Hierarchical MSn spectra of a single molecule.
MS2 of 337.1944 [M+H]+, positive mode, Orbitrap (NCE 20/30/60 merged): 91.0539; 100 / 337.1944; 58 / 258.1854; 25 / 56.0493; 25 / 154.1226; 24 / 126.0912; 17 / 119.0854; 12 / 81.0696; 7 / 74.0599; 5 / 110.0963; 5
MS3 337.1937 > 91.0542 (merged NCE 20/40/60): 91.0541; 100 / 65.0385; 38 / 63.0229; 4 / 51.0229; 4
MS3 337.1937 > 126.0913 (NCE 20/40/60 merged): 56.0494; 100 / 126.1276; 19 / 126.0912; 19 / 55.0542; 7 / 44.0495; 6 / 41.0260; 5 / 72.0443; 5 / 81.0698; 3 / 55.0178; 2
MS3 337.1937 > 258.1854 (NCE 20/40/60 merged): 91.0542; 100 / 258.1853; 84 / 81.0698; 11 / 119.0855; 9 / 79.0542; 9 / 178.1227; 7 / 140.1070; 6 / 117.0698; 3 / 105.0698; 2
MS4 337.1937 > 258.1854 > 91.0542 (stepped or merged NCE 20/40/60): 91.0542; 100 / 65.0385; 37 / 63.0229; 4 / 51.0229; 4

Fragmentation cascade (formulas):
C18H29N2O2S+ -(C11H22N2O2S)-> C7H7+
C18H29N2O2S+ -(C11H17NOS)-> C7H12NO+
C18H29N2O2S+ -(CH5NOS)-> C17H24NO+ -(C10H17NO)-> C7H7+
{"formula": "C18H28N2O2S", "smiles": "CN=S1(=O)CCC2(CC1)CN(CC(C)c1ccccc1)CCO2"}
